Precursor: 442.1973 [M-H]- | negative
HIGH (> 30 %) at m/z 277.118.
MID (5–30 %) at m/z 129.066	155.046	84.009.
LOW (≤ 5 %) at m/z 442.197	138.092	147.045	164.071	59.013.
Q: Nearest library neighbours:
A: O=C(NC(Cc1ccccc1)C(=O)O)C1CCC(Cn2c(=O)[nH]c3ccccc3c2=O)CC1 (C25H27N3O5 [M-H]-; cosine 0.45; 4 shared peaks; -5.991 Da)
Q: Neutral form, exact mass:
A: 443.2056
Q: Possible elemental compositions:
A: C23H29N3O6 (-2.4 ppm), C13H30ClF4N7O3 (+2.5 ppm), C22H35FNO3PS (-3.1 ppm); 67 CHNOPSFCl formulas within 5 ppm
Q: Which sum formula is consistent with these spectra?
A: C23H29N3O6
Q: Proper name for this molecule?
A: VHL Ligand 8
Q: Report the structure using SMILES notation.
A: Cc1cc(C(C(=O)N2CC(O)CC2C(=O)NC(CC(=O)O)c2ccccc2)C(C)C)on1
Q: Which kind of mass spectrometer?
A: Orbitrap ID-X
Q: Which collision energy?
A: NCE 30%
